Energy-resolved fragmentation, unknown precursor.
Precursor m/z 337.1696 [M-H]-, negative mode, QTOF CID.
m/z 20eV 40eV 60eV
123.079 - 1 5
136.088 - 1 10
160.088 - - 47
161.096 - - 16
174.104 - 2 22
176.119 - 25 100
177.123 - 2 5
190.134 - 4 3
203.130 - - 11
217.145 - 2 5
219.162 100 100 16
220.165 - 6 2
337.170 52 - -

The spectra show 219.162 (C12H19N4-) as the strongest signal at low energy, with 176.119 (C10H14N3-) taking its place at high energy.
Fragment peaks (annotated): 219.162 C12H19N4-, 203.130 C11H15N4-, 176.119 C10H14N3-, 174.104 C10H12N3-, 160.088 C9H10N3-
Anyone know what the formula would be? C16H26N4O2S
Structure, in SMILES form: S(=O)(=O)(CCC=C)N1CC(c2nc(C(C)C)n[nH]2)C(C2CC2)C1
What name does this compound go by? 5-[(3R,4R)-1-(but-3-ene-1-sulfonyl)-4-cyclopropylpyrrolidin-3-yl]-3-(propan-2-yl)-1H-1,2,4-triazole
